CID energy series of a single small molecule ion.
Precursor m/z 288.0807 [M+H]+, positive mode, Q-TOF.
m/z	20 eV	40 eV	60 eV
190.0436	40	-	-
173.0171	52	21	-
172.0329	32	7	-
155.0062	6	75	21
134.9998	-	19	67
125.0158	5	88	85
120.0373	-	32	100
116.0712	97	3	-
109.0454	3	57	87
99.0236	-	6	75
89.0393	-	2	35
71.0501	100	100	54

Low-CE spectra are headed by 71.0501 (C4H7O+); high-CE spectra are headed by 120.0373 (C8H5F+).
FRAGMENTS	190.0436 C8H10ClFNO+, 173.0171 C8H7ClFO+, 172.0329 C8H8ClFN+, 155.0062 C8H5ClF+, 134.9998 C8H4Cl+, 120.0373 C8H5F+, 116.0712 C5H10NO2+, 109.0454 C7H6F+
FORMULA	C13H15ClFNO3
SMILES	O=C(NC(CO)c1cccc(Cl)c1F)C1CCCO1
NAME	N-[1-(3-chloro-2-fluorophenyl)-2-hydroxyethyl]oxolane-2-carboxamide
